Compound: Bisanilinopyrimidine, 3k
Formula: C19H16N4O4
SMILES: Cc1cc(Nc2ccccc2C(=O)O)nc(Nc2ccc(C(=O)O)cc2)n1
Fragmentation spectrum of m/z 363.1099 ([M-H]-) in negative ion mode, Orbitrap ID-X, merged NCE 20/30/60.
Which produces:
<pre>
pic 117.0448 / 100
pic 275.1284 / 55 <C17H15N4->
pic 319.1178 / 52 <C18H15N4O2->
</pre>
